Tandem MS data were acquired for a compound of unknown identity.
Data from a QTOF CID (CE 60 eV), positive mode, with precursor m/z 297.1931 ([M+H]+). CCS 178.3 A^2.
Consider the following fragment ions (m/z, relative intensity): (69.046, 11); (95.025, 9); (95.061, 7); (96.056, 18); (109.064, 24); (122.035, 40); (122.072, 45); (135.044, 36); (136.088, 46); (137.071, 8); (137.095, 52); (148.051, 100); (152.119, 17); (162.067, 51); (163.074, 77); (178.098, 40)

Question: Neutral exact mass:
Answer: 296.1848
Question: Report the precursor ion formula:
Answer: C14H25N4O3+
Question: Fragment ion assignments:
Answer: 162.067 C8H8N3O+, 136.088 C7H10N3+, 122.035 C5H4N3O+
Question: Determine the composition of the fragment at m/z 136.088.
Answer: C7H10N3+
Question: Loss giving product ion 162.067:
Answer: C6H17NO2
Question: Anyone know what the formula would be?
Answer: C14H24N4O3
Question: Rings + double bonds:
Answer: 5
Question: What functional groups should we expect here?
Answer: alcohol, methoxy, urea, pyrimidine
Question: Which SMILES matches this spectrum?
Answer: COCCC(CO)NC(=O)Nc1cnc(C(C)(C)C)nc1
Question: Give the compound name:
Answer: 1-(2-tert-butylpyrimidin-5-yl)-3-(1-hydroxy-4-methoxybutan-2-yl)urea
